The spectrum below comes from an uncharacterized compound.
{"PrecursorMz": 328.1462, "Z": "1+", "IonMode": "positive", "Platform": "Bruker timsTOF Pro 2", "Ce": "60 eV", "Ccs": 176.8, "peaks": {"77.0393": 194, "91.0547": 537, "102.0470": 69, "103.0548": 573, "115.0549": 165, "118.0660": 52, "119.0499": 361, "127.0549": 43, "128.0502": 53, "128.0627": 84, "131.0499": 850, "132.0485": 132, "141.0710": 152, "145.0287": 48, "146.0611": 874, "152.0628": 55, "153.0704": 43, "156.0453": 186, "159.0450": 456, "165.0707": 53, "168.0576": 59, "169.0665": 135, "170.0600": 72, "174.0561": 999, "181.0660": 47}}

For [M+H]+ the neutral molecule weighs 328.1462 - 1.0073 = 327.1389.
There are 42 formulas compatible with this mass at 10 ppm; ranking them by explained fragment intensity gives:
C11H18FN9S -0.2 ppm, 98%
C19H22NO2P +0.3 ppm, 98%
C18H18FN3O2 +1.9 ppm, 98%
Equally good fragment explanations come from C18H18FN3O2 and C11H18FN9S. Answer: C18H18FN3O2, with +1.9 ppm error and RDBE 11.
Can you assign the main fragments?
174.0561 C10H8NO2+, loss of C8H11FN2
159.0450 C10H7O2+, loss of C8H12FN3
115.0549 C6H8FO+, loss of C12H11N3O
103.0548 C8H7+, loss of C10H12FN3O2
91.0547 C7H7+, loss of C11H12FN3O2
What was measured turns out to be O=C(NCC1(CF)CC1)c1oc2ccccc2c1Cn1cccn1, i.e. C18H18FN3O2.
